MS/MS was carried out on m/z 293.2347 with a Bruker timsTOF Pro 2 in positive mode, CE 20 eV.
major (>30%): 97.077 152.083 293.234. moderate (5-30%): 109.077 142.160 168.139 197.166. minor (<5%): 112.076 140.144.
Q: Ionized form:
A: [M+H]+
Q: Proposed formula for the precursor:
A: C16H29N4O+
Q: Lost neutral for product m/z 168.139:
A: C6H11N3
Q: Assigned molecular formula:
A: C16H28N4O
Q: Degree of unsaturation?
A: 5
Q: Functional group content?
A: urea, piperidine, pyrazole
Q: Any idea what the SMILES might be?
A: Cc1c(CNC(=O)N2CCCCC2CC(C)C)cnn1C
